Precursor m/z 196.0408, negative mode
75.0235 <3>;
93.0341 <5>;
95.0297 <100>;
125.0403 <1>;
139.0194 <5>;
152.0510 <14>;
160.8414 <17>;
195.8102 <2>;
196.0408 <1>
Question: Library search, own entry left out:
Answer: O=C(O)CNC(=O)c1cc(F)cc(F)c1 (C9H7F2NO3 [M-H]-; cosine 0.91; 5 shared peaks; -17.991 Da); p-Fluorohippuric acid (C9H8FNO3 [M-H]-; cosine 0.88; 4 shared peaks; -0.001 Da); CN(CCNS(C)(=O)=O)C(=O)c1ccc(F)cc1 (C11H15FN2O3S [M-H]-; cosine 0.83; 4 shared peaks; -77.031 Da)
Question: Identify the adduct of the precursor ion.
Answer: [M-H]-
Question: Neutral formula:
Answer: C9H8FNO3
Question: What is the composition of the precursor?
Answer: C9H7FNO3-
Question: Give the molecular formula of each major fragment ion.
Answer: 152.0510 C8H7FNO-; 95.0297 C6H4F-; 75.0235 C6H3-
Question: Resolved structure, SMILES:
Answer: O=C(O)CNC(=O)c1cccc(F)c1
Question: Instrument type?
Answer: Orbitrap ID-X
Question: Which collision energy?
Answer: NCE 30%
